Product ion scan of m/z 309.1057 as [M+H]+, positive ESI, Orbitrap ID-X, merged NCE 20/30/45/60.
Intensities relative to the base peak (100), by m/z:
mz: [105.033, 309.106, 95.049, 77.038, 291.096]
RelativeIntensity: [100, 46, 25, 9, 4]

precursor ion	C18H17N2OS+
fragments	291.096 C18H15N2S+; 105.033 C7H5O+; 77.038 C6H5+
neutral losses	H2O (water) to 291.096
formula	C18H16N2OS
rdbe	12
smiles	Cc1ccc(-c2csc(NC(=O)c3ccccc3)n2)c(C)c1
name	INH1
